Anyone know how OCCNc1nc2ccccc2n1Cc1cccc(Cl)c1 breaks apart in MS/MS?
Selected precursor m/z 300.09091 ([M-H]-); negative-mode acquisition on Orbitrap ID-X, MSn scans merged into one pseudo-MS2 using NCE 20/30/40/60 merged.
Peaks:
# tall (30-100%)
117.04588,142.04106,144.05668,300.09026
# medium (5-30%)
41.01435,131.04889,132.05668,282.08007
# short (0-5%)
115.03024,145.06399,157.06415,188.08210,256.06411,298.07484
